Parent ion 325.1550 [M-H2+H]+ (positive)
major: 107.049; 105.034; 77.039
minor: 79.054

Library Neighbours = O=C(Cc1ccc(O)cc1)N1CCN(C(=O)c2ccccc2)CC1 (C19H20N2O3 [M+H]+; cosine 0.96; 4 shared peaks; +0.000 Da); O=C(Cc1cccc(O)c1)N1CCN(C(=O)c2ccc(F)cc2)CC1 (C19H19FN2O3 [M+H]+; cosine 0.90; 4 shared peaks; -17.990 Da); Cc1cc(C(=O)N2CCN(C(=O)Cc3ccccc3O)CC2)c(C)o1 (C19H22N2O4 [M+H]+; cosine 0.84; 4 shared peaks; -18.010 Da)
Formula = C19H22N2O3
Smiles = COC(=O)c1ccc(C(=O)NC(C)c2ccc(C(C)C)cc2)nc1
Name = methyl 6-({1-[4-(propan-2-yl)phenyl]ethyl}carbamoyl)pyridine-3-carboxylate
Instrument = Bruker timsTOF Pro 2
Collision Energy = 60 eV
Ccs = 181.0
